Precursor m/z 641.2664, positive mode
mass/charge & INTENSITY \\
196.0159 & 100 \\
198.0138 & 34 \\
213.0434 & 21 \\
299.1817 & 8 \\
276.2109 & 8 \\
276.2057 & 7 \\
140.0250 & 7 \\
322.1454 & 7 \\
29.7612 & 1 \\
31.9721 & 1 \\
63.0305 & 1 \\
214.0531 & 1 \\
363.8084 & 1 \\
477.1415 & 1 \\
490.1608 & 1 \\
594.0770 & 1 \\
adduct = [2M+H]+
formula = C17H21ClN2O2
fragments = 213.0434 C9H10ClN2O2+; 196.0159 C9H7ClNO2+
smiles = C(=O)(NCCC1=CCCCC1)c1cc(NC(C)=O)ccc1Cl
instrument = Bruker timsTOF Pro 2
collision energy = 60 eV
ccs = 247.6
